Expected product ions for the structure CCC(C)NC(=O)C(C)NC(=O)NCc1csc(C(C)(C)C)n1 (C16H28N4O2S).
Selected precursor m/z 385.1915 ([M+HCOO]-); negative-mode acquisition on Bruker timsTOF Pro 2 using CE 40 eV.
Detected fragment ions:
126.092	29 (C7H12NO-)
143.119	999 (C7H15N2O-)
169.080	137 (C8H13N2S-)
169.097	57 (C8H13N2O2-)
CCS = 200.8
